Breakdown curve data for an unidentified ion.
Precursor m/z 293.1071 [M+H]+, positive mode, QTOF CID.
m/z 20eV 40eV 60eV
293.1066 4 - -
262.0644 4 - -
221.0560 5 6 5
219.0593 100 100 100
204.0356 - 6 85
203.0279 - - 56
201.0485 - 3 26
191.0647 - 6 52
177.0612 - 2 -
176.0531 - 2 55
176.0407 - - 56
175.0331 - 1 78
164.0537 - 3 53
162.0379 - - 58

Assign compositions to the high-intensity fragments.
219.0593 C11H11N2OS+; 204.0356 C10H8N2OS+; 203.0279 C10H7N2OS+; 201.0485 C11H9N2S+; 191.0647 C10H11N2S+; 176.0531 C10H10NS+; 176.0407 C9H8N2S+; 175.0331 C9H7N2S+
Which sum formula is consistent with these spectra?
C13H16N4O2S
Resolved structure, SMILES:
O=C(NC)NC(=O)C(C)Sc1nc(C)cc(C)c1C#N
